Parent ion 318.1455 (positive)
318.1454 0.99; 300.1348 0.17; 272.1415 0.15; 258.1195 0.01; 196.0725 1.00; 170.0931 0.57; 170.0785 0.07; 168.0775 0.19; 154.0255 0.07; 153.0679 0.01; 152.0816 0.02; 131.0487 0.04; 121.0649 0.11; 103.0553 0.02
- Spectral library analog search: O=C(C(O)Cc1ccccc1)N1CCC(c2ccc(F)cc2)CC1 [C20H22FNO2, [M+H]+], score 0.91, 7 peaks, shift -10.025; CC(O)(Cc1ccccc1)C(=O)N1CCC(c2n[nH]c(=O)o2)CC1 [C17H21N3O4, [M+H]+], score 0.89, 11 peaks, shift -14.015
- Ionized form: [M+H]+
- Monoisotopic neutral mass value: 317.1376
- Formulas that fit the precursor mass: C16H19N3O4 (+2.1 ppm), C12H23F3NO3P (+4.6 ppm), C17H20FN3S (+6.4 ppm); 41 CHNOPSFCl formulas within 10 ppm
- Elemental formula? C16H19N3O4
- Mass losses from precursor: H2O (water) to 300.1348
- Index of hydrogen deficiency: 9
- Identify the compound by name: 5-{1-[(2S)-2-hydroxy-3-phenylpropanoyl]piperidin-4-yl}-2,3-dihydro-1,3,4-oxadiazol-2-one
- Structure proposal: O=C(C(O)Cc1ccccc1)N1CCC(c2n[nH]c(=O)o2)CC1
- Which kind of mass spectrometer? Bruker timsTOF Pro 2
- CE: 20 eV
- CCS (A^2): 169.6
